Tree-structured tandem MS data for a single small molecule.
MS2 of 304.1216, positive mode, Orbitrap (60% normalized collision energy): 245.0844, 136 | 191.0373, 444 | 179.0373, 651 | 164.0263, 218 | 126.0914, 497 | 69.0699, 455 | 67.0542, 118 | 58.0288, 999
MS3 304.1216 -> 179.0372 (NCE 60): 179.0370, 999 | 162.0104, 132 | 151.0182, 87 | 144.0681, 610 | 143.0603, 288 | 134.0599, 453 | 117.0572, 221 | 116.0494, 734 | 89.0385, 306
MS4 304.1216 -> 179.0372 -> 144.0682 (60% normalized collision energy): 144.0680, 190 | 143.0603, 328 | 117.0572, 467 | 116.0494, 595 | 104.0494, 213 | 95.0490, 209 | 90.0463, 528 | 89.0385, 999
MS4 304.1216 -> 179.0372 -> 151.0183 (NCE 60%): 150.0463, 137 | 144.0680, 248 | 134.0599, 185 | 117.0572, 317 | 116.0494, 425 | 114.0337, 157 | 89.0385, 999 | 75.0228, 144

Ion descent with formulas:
C16H19ClN3O+ -(C7H11NO)-> C9H8ClN2+ -(Cl)-> C9H8N2+
C16H19ClN3O+ -(C7H11NO)-> C9H8ClN2+ -(CH2N)-> C8H6ClN+
1. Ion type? [M+H]+
2. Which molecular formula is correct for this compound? C16H18ClN3O
3. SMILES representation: CNC(=O)C1CCN(c2ccnc3c(Cl)cccc23)CC1
